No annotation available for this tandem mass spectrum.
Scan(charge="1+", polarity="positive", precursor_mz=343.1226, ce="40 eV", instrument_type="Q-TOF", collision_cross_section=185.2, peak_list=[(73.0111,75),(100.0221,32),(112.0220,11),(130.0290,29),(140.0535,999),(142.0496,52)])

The [M+H]+ assignment implies a neutral mass of 343.1226 - 1.0073 = 342.1153 Da.
Of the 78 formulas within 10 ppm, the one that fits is C17H18N4O2S (+0.8 ppm, RDBE 11).
Major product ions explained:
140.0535 C7H10NS+, loss of C10H9N3O2
100.0221 C4H6NS+, loss of C13H13N3O2
The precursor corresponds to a C17H18N4O2S species with structure Cc1cnc(C(C)(C)NC(=O)CNC(=O)c2ccc(C#N)cc2)s1.
